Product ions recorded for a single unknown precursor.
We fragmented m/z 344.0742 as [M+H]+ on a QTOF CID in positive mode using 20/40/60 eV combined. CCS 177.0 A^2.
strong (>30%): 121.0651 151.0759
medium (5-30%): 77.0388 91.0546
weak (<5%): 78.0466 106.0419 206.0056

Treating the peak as [M+H]+ leaves a neutral of 344.0742 - 1.0073 = 343.0669 Da.
10 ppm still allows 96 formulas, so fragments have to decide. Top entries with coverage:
C13H9N7O5 +1.2 ppm, 100%
C14H13N7S2 -1.3 ppm, 100%
C13H17N3O4S2 +2.6 ppm, 97%
Fragment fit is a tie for C13H17N3O4S2 and C13H9N7O5. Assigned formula C13H17N3O4S2 (+2.6 ppm, RDBE 7).
Annotated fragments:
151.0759 C9H11O2+, loss of C4H7N3O2S2
121.0651 C8H9O+, loss of C5H9N3O3S2; methoxybenzyl
91.0546 C7H7+, loss of C6H11N3O4S2; benzyl/tropylium
78.0466 C6H6+, loss of C7H12N3O4S2
77.0388 C6H5+, loss of C7H13N3O4S2; phenyl
Suggested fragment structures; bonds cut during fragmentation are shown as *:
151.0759 *Cc1ccc(OC)cc1OC
These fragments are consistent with 2-{[(2,4-dimethoxyphenyl)methyl](methyl)amino}-1,3-thiazole-5-sulfonamide, C13H17N3O4S2 (COc1ccc(CN(C)c2ncc(S(N)(=O)=O)s2)c(OC)c1).
